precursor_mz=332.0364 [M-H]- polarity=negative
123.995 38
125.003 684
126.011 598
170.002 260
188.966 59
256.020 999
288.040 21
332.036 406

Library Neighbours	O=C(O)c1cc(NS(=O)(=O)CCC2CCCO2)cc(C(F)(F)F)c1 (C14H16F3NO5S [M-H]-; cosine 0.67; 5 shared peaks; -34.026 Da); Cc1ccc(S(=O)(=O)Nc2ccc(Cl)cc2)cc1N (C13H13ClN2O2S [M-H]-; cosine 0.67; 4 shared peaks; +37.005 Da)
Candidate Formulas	C13H16ClNO5S (-0.3 ppm), C9H6F3N7O4 (+1.0 ppm), C15H7N7OS (+1.2 ppm), C13H12N5O2PS (-3.8 ppm); 45 CHNOPSFCl formulas within 5 ppm
Formula	C13H16ClNO5S
Smiles	c1c(Cl)ccc(NS(=O)(=O)CC(OC)C2CC2)c1C(=O)O
Instrument	Orbitrap ID-X
Collision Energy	stepped or merged NCE 20/30/60
